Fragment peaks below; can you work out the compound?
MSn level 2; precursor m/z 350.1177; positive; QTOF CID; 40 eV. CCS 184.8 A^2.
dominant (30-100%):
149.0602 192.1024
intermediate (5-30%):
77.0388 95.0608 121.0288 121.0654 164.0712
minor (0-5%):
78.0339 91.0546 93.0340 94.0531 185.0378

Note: [M+H]+ assumed; M = 350.1177 - 1.0073 = 349.1104 Da.
formula_candidates=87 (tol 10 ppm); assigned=C16H19N3O4S; error=+2.3 ppm; rdbe=9
MS2 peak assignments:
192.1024 C11H14NO2+, loss of C5H6N2O2S
164.0712 C9H10NO2+, loss of C7H10N2O2S
149.0602 C9H9O2+, loss of C7H11N3O2S
121.0654 C8H9O+, loss of C8H11N3O3S
121.0288 C7H5O2+, loss of C9H15N3O2S
95.0608 C5H7N2+, loss of C11H13NO4S
77.0388 C6H5+, loss of C10H15N3O4S; phenyl
Identified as c1ccc(OCC)cc1C(=O)NCCS(=O)(=O)Nc1ccccn1 (molecular formula C16H19N3O4S).
